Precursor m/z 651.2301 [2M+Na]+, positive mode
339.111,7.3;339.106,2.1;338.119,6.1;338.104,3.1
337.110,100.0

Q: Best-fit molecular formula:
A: C16H18N4OS
Q: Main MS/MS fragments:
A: 337.110 C16H18N4NaOS+
Q: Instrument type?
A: Bruker timsTOF Pro 2
Q: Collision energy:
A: 20 eV
Q: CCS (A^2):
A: 239.0
